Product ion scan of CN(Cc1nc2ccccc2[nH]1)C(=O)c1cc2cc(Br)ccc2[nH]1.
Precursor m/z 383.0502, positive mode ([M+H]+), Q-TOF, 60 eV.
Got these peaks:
- 77.0386	5% "C6H5+"
- 104.0501	15%
- 119.0606	34% "C7H7N2+"
- 131.0609	100% "C8H7N2+"
- 166.9497	12%
- 193.9603	8% "C8H5BrN+"
- 221.9555	5% "C9H5BrNO+"
- 223.9539	8%
